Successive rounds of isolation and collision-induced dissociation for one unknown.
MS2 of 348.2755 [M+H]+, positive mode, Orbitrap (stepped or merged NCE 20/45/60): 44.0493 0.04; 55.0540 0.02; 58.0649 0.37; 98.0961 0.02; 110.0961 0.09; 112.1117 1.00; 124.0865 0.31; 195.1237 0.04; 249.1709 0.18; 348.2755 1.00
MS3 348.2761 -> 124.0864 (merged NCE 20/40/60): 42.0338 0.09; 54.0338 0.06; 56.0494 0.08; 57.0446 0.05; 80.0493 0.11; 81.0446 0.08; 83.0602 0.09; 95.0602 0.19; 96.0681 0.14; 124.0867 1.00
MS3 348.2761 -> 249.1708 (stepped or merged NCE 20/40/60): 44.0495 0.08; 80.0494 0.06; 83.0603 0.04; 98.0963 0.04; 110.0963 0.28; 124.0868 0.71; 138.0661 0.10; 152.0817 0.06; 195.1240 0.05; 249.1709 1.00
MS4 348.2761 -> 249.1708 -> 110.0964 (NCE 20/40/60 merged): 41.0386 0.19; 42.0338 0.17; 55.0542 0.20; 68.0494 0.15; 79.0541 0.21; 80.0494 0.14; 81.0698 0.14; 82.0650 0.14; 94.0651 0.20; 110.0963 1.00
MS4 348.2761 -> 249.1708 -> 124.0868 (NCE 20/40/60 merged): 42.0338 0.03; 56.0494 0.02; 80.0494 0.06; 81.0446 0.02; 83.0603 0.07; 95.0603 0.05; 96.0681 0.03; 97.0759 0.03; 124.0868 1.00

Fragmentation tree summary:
C19H34N5O+ -(C13H24N2O)-> C6H10N3+
C19H34N5O+ -(C6H13N)-> C13H21N4O+ -(C6H9N3O)-> C7H12N+
C19H34N5O+ -(C6H13N)-> C13H21N4O+ -(C7H11NO)-> C6H10N3+
1. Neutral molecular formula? C19H33N5O
2. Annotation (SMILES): Cc1cc(NC(=O)CN2CCCC(CN3CCCCCC3)C2)n(C)n1
3. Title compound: 2-{3-[(azepan-1-yl)methyl]piperidin-1-yl}-N-(1,3-dimethyl-1H-pyrazol-5-yl)acetamide
